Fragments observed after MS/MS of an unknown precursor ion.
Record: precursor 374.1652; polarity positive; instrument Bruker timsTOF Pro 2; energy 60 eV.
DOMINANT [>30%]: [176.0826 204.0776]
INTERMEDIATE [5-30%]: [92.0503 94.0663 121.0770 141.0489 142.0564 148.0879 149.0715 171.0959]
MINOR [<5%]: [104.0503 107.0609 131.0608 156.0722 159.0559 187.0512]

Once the [M+H]+ adduct is accounted for, M = 374.1652 - 1.0073 = 373.1579 Da.
Entry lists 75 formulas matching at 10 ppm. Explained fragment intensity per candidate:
C15H24FN5O3S -1.2 ppm, 99%
C18H23N5O2S +1.8 ppm, 97%
C16H28N3O3PS -2.6 ppm, 99%
Candidate C18H23N5O2S preferred (+1.8 ppm, RDBE 10); candidates such as C15H24FN5O3S achieve the same coverage only with more heteroatom kinds.
Annotated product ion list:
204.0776 C10H10N3O2+, loss of C8H14N2S
176.0826 C9H10N3O+, loss of C9H14N2OS
171.0959 C8H15N2S+, loss of C10H9N3O2
142.0564 C6H10N2S+, loss of C12H14N3O2
141.0489 C6H9N2S+, loss of C12H15N3O2
Cleavage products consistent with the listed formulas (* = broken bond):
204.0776 *C(=O)Cc1c(C)nc2cc(=O)[nH]n2c1C
176.0826 *Cc1c(C)nc2cc(=O)[nH]n2c1C
171.0959 *N(C)c1nc(C(C)CC)cs1
142.0564 *C(C)c1csc(N(*)C)n1
It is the C18H23N5O2S compound drawn as CCC(C)c1csc(N(C)C(=O)Cc2c(C)nc3cc(=O)[nH]n3c2C)n1.
Stereochemistry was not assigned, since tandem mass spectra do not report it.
